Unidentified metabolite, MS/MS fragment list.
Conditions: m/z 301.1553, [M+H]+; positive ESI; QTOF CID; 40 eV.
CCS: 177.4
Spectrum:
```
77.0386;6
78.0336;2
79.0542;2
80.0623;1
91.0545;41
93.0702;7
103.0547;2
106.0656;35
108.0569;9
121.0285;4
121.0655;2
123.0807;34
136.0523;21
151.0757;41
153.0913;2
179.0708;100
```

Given [M+H]+, one obtains M = 301.1553 - 1.0073 = 300.1480 Da.
Entry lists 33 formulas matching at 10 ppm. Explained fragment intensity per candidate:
C14H21FN2O4 -1.7 ppm, 100%
C17H20N2O3 +2.1 ppm, 100%
C12H21ClN6O +5.0 ppm, 100%
C11H21N6O2P +5.5 ppm, 100%
Coverage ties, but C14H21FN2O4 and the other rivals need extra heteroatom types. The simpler C17H20N2O3 is right (+2.1 ppm; RDBE 9).
Going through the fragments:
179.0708 C10H11O3+, loss of C7H10N2
151.0757 C9H11O2+, loss of C8H10N2O
136.0523 C8H8O2+, loss of C9H13N2O
123.0807 C8H11O+, loss of C9H10N2O2
108.0569 C7H8O+, loss of C10H13N2O2
106.0656 C7H8N+, loss of C10H13NO3
91.0545 C7H7+, loss of C10H14N2O3
Here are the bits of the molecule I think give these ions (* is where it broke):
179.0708 *C(=O)c1cc(OC)c(C)c(OC)c1
151.0757 *c1cc(OC)c(C)c(OC)c1
106.0656 *CCc1ccccn1
This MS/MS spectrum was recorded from COc1cc(C(=O)NCCc2ccccn2)cc(OC)c1C, which has the formula C17H20N2O3.
